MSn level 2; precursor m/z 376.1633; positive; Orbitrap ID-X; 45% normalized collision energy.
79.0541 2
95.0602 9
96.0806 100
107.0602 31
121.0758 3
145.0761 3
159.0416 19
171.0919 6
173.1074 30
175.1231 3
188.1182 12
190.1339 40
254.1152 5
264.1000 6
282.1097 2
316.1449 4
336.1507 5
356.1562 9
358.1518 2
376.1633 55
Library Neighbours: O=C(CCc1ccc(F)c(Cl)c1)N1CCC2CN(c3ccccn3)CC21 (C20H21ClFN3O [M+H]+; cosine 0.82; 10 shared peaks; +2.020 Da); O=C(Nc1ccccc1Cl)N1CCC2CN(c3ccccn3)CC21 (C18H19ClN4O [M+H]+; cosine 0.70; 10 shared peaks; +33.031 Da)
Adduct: [M+H]+
Candidate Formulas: C14H28ClF2N3O2S (+0.4 ppm), C20H20F3N3O (+0.5 ppm), C11H23F2N5O7 (-1.4 ppm), C10H21F4N9S (-4.4 ppm), C15H29ClF2NO3P (+5.0 ppm); 42 CHNOPSFCl formulas within 5 ppm
Formula: C20H20F3N3O
Precursor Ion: C20H21F3N3O+
Fragments: 190.1339 C11H16N3+, 173.1074 C11H13N2+, 159.0416 C8H6F3+, 107.0602 C6H7N2+, 96.0806 C6H10N+
Rdbe: 11
Smiles: O=C(Cc1cccc(C(F)(F)F)c1)N1CCC2CN(c3ccccn3)CC21
Name: 1-[5-(pyridin-2-yl)-octahydropyrrolo[3,4-b]pyrrol-1-yl]-2-[3-(trifluoromethyl)phenyl]ethan-1-one
